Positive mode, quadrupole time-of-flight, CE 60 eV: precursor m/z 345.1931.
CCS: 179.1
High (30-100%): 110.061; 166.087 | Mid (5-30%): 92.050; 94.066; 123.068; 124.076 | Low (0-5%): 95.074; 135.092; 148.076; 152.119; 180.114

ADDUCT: [M+H]+
FORMULA: C18H24N4O3
SMILES: Cc1ccn(CC(C)(O)C(=O)N2CCC(c3ncc[nH]3)CC2)c(=O)c1
